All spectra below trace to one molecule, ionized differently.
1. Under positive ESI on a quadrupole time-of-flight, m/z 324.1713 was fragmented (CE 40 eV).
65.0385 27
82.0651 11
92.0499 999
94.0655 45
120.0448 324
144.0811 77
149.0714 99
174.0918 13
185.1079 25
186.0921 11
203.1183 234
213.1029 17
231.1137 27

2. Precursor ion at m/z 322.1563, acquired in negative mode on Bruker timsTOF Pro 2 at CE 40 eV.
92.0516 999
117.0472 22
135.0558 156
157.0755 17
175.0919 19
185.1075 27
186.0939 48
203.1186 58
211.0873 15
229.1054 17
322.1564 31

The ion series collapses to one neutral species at 323.1640 from 324.1713 as [M+H]+, 323.1636 from 322.1563 as [M-H]-.
- Which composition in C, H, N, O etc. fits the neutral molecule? C19H21N3O2
- Annotate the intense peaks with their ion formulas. from the [M+H]+ precursor, 203.1183 C12H15N2O+, 149.0714 C8H9N2O+, 144.0811 C10H10N+, 120.0448 C7H6NO+, 92.0499 C6H6N+
- Predicted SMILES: Cc1cccc(C(=O)N2CCC(C(=O)Nc3ccccc3)CC2)n1
- Library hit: 1-(6-methylpyridine-2-carbonyl)-N-phenylpiperidine-4-carboxamide
